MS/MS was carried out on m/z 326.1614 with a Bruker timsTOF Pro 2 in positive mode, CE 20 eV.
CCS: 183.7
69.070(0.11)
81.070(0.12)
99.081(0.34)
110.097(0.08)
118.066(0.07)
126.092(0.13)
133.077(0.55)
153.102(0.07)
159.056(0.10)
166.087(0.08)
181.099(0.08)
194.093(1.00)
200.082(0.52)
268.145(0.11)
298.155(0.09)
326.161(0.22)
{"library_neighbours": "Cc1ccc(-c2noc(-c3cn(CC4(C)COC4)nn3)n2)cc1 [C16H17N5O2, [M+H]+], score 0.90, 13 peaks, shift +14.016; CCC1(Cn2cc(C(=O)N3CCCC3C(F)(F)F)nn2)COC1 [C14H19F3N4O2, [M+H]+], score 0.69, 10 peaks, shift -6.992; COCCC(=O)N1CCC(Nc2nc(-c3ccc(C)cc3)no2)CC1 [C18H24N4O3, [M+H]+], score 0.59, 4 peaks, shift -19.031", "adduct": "[M+H]+", "formula": "C17H19N5O2", "fragments": "159.056 C9H7N2O+; 133.077 C8H9N2+; 99.081 C6H11O+; 81.070 C6H9+; 69.070 C5H9+", "smiles": "c1c(-c2nc(-c3ccc(C)cc3)no2)nnn1CC1(CC)COC1", "name": "5-{1-[(3-ethyloxetan-3-yl)methyl]-1H-1,2,3-triazol-4-yl}-3-(4-methylphenyl)-1,2,4-oxadiazole"}
